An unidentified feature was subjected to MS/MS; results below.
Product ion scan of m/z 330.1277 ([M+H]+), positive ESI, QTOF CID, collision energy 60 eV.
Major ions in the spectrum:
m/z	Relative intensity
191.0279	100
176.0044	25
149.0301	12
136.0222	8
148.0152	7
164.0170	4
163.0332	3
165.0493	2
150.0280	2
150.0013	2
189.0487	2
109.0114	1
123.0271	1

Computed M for [M+H]+: 330.1277 - 1.0073 = 329.1204
Note: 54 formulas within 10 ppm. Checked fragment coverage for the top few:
C14H20FN3O3S -1.6 ppm, 99%
C17H19N3O2S +1.9 ppm, 99%
C12H20ClN7S +4.5 ppm, 94%
C10H16FN9OS +6.6 ppm, 96%
Tie-break: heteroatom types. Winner C17H19N3O2S (+1.9 ppm, RDBE 10); runner-up C14H20FN3O3S needs more element kinds.
Product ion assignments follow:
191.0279 C9H7N2OS+, loss of C8H13NO
176.0044 C8H4N2OS+, loss of C9H16NO
163.0332 C8H7N2S+, loss of C9H13NO2
Likely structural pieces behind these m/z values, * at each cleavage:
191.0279 *C(=O)N=c1sc2ccccc2n1C
176.0044 *C(=O)N=c1sc2ccccc2n1*
163.0332 *N=c1sc2ccccc2n1C
What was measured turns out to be n1(C)c(=NC(=O)C2(C(=O)NC3CC3)CCC2)sc2ccccc21, i.e. C17H19N3O2S.
